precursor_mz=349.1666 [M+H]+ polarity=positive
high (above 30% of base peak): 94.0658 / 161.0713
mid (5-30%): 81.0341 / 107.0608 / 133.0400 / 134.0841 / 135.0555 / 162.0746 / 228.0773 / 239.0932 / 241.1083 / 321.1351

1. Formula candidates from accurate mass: C20H20N4O2 (+2.0 ppm), C12H21F5N4O2 (+2.5 ppm), C15H21ClN8 (+4.5 ppm), C17H24N4O2S (-7.7 ppm); 63 CHNOPSFCl formulas within 10 ppm
2. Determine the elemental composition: C20H20N4O2
3. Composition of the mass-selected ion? C20H21N4O2+
4. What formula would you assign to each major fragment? 161.0713 C9H9N2O+; 133.0400 C7H5N2O+; 94.0658 C6H8N+
5. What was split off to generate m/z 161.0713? C11H12N2O
6. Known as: 6-(azetidin-1-yl)-N-[(furan-2-yl)methyl]-N-[(pyridin-3-yl)methyl]pyridine-3-carboxamide
7. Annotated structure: O=C(c1ccc(N2CCC2)nc1)N(Cc1cccnc1)Cc1ccco1
8. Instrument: Bruker timsTOF Pro 2
9. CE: 40 eV
10. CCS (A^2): 187.6
